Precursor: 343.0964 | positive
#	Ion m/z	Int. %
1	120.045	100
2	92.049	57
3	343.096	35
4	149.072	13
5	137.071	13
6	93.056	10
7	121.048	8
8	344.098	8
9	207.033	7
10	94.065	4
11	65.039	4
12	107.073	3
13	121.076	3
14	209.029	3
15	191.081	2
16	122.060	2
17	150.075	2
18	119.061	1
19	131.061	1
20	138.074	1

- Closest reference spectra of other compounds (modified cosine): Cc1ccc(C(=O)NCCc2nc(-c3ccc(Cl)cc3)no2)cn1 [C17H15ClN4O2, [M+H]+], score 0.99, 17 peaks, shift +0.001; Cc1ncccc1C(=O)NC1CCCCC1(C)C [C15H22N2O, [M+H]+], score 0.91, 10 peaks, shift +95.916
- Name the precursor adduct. [M+H]+
- Write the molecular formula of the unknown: C17H15ClN4O2
- What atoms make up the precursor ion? C17H16ClN4O2+
- Degree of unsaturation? 12
- Can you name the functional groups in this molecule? amide; benzene ring; pyridine; aryl chloride
- Translate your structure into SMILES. Cc1ccc(C(=O)NCCc2nc(-c3cccc(Cl)c3)no2)cn1
- MS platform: Bruker timsTOF Pro 2
- CE: 20/40/60 eV combined
- Collision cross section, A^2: 175.9
